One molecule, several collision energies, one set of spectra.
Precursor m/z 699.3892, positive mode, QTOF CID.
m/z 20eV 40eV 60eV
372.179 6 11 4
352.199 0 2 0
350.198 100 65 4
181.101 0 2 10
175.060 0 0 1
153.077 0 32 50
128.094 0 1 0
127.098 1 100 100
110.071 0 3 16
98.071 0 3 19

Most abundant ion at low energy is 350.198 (C20H24N5O+); at high energy it is 127.098 (C5H11N4+).
adduct: [2M+H]+
fragments: 350.198 C20H24N5O+; 153.077 C6H9N4O+; 127.098 C5H11N4+; 110.071 C5H8N3+; 98.071 C4H8N3+
formula: C20H23N5O
name: 3-[(4-ethyl-4H-1,2,4-triazol-3-yl)methyl]-1-({3'-methyl-[1,1'-biphenyl]-3-yl}methyl)urea
smiles: CCn1cnnc1CNC(=O)NCc1cccc(-c2cccc(C)c2)c1
